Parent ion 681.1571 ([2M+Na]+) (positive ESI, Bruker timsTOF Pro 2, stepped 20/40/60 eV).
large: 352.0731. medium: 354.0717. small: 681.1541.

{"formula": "C16H15N3O3S", "rdbe": "11"}
